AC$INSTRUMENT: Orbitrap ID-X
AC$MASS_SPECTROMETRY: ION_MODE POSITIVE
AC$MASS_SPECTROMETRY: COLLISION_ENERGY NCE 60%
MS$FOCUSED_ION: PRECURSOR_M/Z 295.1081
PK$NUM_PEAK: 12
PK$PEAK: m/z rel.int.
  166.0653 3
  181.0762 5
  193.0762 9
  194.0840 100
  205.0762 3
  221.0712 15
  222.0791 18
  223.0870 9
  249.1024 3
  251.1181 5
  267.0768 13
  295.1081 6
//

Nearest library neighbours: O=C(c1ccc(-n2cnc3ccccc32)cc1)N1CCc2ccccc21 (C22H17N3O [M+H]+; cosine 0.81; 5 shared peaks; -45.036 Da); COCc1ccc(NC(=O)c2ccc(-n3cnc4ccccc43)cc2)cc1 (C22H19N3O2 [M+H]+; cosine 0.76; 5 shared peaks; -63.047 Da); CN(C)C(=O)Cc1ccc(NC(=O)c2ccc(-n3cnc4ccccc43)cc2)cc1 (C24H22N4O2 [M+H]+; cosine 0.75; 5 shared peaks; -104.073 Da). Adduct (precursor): [M+H]+. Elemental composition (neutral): C17H14N2O3. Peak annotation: 267.0768 C15H11N2O3+; 251.1181 C16H15N2O+; 223.0870 C14H11N2O+; 222.0791 C14H10N2O+; 221.0712 C14H9N2O+; 205.0762 C14H9N2+; 194.0840 C13H10N2+; 193.0762 C13H9N2+. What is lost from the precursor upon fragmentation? C2H4 (ethylene) to 267.0768; CO2 (carbon dioxide) to 251.1181. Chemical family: Quinolines and derivatives / Quinoline carboxylic acids. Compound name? Rosoxacin. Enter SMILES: CCn1cc(C(=O)O)c(=O)c2ccc(-c3ccncc3)cc21.
